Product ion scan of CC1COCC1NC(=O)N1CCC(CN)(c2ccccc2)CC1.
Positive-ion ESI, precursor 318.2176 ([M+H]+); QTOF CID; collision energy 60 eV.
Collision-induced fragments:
82.0654 27
91.0547 100
105.0706 41
115.0549 41
117.0703 47
128.0627 62
129.0703 70
130.0722 44
132.0820 24
141.0710 17
142.0778 17
145.1017 24
Ion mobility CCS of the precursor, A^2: 177.8
